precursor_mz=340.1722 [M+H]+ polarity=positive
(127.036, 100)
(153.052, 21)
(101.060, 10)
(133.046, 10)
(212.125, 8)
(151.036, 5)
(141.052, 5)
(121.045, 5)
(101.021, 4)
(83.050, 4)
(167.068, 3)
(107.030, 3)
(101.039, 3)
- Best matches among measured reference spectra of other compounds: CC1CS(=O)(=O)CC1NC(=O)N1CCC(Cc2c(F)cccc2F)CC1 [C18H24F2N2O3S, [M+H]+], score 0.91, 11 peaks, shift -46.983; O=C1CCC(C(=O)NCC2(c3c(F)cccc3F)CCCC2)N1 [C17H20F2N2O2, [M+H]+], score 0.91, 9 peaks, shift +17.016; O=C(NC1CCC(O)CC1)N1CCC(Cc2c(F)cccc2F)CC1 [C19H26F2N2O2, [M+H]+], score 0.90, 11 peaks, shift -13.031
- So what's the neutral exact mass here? 339.1646
- Suggest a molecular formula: C18H23F2NO3
- Which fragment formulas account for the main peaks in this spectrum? 153.052 C9H7F2+, 127.036 C7H5F2+, 101.060 C5H9O2+
- Translate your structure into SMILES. O=C(N1CCC(Cc2cc(F)ccc2F)CC1)C1(CO)CCCO1
- Best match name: (2-{4-[(2,5-difluorophenyl)methyl]piperidine-1-carbonyl}oxolan-2-yl)methanol
- Instrument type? Bruker timsTOF Pro 2
- Energy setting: 60 eV
- CCS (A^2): 179.8
